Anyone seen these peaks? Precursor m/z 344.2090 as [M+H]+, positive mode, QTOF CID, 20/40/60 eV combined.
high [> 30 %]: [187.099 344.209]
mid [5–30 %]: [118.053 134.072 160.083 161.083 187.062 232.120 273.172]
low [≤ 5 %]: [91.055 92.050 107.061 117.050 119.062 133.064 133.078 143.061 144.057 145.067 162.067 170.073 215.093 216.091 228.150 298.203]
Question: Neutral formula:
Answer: C18H25N5O2
Question: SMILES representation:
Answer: CC(NC(=O)CCC(C)(C)C)C(=O)Nc1ccc(-n2cncn2)cc1
